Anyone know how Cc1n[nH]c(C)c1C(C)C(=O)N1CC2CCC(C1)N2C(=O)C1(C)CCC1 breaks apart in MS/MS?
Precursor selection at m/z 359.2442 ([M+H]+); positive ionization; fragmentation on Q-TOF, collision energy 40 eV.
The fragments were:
n	ProductMz	norm. int.
1	69.0715	47
2	113.1083	48
3	123.0927	999
4	209.1657	71
5	263.1882	85
6	359.2456	21
